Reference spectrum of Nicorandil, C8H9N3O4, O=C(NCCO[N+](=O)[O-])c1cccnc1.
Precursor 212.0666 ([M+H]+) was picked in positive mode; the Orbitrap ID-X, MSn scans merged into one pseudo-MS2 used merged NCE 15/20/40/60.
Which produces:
{"mass": [52.0307, 79.0414, 92.0493, 93.0571, 107.0363, 111.0311, 135.0552, 136.0627], "int": [19, 100, 2, 11, 13, 8, 2, 38], "annotation": ["", "C5H5N+", "", "", "C6H5NO+", "", "C7H7N2O+", "C7H8N2O+"]}
